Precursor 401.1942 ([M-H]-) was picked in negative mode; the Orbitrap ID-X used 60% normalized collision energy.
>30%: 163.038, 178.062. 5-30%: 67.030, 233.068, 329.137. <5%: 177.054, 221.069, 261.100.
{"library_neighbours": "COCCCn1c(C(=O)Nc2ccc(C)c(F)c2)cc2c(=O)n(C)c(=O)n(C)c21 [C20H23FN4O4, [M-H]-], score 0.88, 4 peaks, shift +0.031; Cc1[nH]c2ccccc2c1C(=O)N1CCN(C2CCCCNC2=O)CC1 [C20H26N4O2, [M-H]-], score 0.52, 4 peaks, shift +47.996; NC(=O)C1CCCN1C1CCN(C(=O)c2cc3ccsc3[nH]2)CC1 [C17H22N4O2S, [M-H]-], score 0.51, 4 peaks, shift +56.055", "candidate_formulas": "C19H26N6O4 (-0.2 ppm), C18H34Cl2F2N2O (-0.4 ppm), C17H36FO5PS (+2.4 ppm), C21H35ClO3S (+4.8 ppm); 48 CHNOPSFCl formulas within 5 ppm", "formula": "C19H26N6O4", "groups": "amide, methoxy, imidazole, pyrimidine", "smiles": "N(CCCn1ccnc1)C(=O)c1cc2c(=O)n(C)c(=O)n(C)c2n1CCCOC"}
